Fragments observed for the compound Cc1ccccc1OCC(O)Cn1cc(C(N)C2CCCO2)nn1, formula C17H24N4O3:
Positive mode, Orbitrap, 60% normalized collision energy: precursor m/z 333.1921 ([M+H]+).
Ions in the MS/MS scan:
119.0852[0.143] C9H11+
109.0645[0.126] C7H9O+
105.0696[0.127] C8H9+
91.0539[0.262] C7H7+
79.0539[0.097] C6H7+
71.0488[1.000] C4H7O+
68.0492[0.096] C4H6N+
66.0335[0.126] C4H4N+
